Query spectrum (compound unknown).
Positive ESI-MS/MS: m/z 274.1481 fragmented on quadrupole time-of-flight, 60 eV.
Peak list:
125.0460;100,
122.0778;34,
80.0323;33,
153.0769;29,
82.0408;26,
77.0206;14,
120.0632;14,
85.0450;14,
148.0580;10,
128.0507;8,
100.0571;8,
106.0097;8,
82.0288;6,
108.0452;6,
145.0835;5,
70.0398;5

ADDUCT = [M+H]+
PRECURSOR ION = C11H18F2N5O+
FRAGMENTS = 125.0460 C4H5N4O+, 122.0778 C5H10F2N+, 80.0323 C2H4F2N+
FORMULA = C11H17F2N5O
GROUPS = urea, pyrrolidine
SMILES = CCn1nncc1CNC(=O)N1CCCC1C(F)F
NAME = (2S)-2-(difluoromethyl)-N-[(1-ethyl-1H-1,2,3-triazol-5-yl)methyl]pyrrolidine-1-carboxamide
